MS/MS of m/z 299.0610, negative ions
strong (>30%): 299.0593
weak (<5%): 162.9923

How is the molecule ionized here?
[M-H]-
Formula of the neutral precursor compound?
C14H12N4O2S
MS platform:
Orbitrap ID-X
Energy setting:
NCE 20
